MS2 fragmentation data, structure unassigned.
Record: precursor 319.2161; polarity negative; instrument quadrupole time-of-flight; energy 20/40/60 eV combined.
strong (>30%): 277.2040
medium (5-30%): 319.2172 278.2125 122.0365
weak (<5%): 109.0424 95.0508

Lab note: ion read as [M-H]-, so M = 319.2161 + 1.0073 = 320.2234 Da.
Within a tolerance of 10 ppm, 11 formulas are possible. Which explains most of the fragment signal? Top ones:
C15H33N2O3P +1.6 ppm, 8%
C14H29FN4O3 +3.1 ppm, 88%
C17H28N4O2 +6.7 ppm, 100%
C17H36OS2 +8.2 ppm, 86%
C12H29ClN8 +9.4 ppm, 84%
Formula C17H28N4O2 matches the most product ion signal (+6.7 ppm, 6 rings plus double bonds).
Breaking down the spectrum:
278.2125 C15H26N4O-, loss of C2HO
277.2040 C15H25N4O-, loss of ketene (C2H2O)
122.0365 C5H4N3O-, loss of C12H23NO
Parts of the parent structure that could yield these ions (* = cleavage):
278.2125 *N1CCCCC1C(=O)Nc1cnn(CCC(C)C)c1C
277.2040 *N1CCCCC1C(=O)Nc1cnn(CCC(C)C)c1C
122.0365 *C(=O)Nc1cnn(*)c1C
Match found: C17H28N4O2 / CC(=O)N1CCCCC1C(=O)Nc1cnn(CCC(C)C)c1C
